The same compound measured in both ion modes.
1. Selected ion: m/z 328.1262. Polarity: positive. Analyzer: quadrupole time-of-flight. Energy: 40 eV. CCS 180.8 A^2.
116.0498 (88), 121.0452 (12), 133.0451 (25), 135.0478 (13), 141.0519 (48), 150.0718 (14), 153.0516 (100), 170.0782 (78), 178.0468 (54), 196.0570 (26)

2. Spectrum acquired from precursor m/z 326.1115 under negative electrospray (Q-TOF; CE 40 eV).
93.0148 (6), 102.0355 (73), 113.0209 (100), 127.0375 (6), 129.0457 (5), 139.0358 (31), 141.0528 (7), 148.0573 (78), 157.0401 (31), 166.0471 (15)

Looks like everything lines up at 327.1189 from 328.1262 as [M+H]+, 327.1188 from 326.1115 as [M-H]- neutral.
1. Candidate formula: C18H15F2N3O
2. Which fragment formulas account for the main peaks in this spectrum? from the [M+H]+ precursor, 178.0468 C10H6F2N+; 170.0782 C9H10F2N+; 153.0516 C9H7F2+; 141.0519 C8H7F2+; 116.0498 C8H6N+
3. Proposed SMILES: N#Cc1cccc(CNC(=O)N2CCc3c(F)ccc(F)c3C2)c1
